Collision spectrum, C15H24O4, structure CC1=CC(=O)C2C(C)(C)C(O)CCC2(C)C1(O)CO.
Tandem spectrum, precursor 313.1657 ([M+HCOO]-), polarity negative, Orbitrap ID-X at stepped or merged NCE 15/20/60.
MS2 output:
strong (>30%): 44.998 235.133 237.149 267.159
medium (5-30%): 97.066 165.092 189.128 206.094 222.125 251.128 313.164
weak (<5%): 221.117
